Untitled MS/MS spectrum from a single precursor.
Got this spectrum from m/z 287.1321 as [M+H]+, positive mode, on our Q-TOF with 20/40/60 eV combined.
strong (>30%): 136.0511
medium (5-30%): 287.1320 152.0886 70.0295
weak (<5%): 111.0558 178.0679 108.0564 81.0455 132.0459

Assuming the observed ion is [M+H]+, M is 287.1321 - 1.0073 = 286.1248 Da.
Accurate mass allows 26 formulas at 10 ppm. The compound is C12H16F2N4O2 (+2.4 ppm, 6 rings plus double bonds).
Given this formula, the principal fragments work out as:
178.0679 C7H10F2NO2+, loss of C5H7N3
152.0886 C6H12F2NO+, loss of C6H5N3O
136.0511 C6H6N3O+, loss of C6H11F2NO
111.0558 C5H7N2O+, loss of C7H10F2N2O
70.0295 C3H4NO+, loss of C9H13F2N3O
Record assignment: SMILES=Cc1nnccc1NC(=O)N1CCOCC1CC(F)F; formula=C12H16F2N4O2
